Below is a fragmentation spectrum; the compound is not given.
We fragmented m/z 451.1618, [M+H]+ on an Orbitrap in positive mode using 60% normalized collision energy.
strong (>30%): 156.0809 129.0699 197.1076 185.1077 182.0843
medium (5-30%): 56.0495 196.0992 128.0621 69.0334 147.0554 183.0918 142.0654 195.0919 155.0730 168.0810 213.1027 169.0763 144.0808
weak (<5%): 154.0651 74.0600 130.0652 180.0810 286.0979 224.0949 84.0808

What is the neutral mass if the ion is [M+H]+? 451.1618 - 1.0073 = 450.1545 Da.
Within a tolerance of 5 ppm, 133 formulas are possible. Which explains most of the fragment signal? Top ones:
C16H22N10O4S -0.2 ppm, 100%
C29H20F2N2O +0.3 ppm, 99%
C24H26N4OS2 -0.6 ppm, 100%
C23H22N4O6 +1.3 ppm, 100%
C16H19F5N8O2 -1.3 ppm, 100%
Result: C23H22N4O6 (+1.3 ppm, RDBE 15). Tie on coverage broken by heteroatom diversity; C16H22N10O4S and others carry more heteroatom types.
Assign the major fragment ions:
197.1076 C13H13N2+, loss of C10H10N2O6
196.0992 C13H12N2+, loss of C10H11N2O6
185.1077 C12H13N2+, loss of C11H10N2O6
182.0843 C12H10N2+, loss of C11H13N2O6
156.0809 C11H10N+, loss of C12H13N3O6
69.0334 C4H5O+, loss of C19H18N4O5
56.0495 C3H6N+, loss of C20H17N3O6
Fragment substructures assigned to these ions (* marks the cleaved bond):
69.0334 *C(=O)C(*)(C)C
Final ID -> CC1(C)C(=O)N2c3ccccc3C(O)(CC(C(=O)O)n3cnc4ccccc4c3=O)C2N1O | C23H22N4O6
Identify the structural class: Diazanaphthalenes / Benzodiazines
